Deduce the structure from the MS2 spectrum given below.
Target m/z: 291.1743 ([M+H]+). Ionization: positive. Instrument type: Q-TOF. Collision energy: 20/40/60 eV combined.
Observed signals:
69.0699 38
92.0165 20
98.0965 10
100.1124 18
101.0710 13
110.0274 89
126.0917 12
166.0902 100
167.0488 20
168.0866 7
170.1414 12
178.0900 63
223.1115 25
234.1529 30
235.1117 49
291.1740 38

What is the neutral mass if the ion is [M+H]+? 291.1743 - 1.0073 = 290.1670 Da.
10 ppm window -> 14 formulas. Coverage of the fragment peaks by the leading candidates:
C11H20F2N6O +1.2 ppm, 95%
C13H26N2O3S +2.1 ppm, 99%
C14H19FN6 +5.2 ppm, 83%
C11H23FN6S -6.4 ppm, 50%
Note: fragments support C13H26N2O3S best. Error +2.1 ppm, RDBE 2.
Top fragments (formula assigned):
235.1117 C9H19N2O3S+, loss of butene (C4H8)
223.1115 C8H19N2O3S+, loss of C5H8
166.0902 C6H16NO2S+, loss of C7H11NO
110.0274 C2H8NO2S+, loss of C11H19NO
69.0699 C5H9+, loss of C8H18N2O3S
Assign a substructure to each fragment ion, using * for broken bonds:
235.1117 *S(=O)(=O)CCNC(=O)N(C)C(C)C1CC1
223.1115 *N(C)C(=O)NCCS(=O)(=O)C(C)(C)C
166.0902 *NCCS(=O)(=O)C(C)(C)C
110.0274 *NCCS(*)(=O)=O
Record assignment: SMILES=CC(C1CC1)N(C)C(=O)NCCS(=O)(=O)C(C)(C)C; formula=C13H26N2O3S
